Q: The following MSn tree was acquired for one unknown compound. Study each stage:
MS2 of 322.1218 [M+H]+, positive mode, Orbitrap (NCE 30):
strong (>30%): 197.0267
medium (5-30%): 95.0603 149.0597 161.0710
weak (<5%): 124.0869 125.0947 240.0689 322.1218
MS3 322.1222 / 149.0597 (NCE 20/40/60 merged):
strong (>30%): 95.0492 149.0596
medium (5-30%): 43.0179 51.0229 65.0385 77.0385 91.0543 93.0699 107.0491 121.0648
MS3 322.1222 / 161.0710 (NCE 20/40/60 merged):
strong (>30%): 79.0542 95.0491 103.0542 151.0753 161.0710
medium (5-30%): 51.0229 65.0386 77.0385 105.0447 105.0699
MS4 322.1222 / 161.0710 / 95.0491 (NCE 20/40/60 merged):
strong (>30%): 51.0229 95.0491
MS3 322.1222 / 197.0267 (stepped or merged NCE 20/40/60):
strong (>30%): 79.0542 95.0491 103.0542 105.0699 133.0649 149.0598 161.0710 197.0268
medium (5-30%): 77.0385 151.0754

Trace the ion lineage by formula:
C15H20N3O3S+, minus C6H11N3 gives C9H9O3S+
{"formula": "C15H19N3O3S", "smiles": "CC1Cc2cc(S(=O)(=O)N(C)Cc3cnn(C)c3)ccc2O1"}
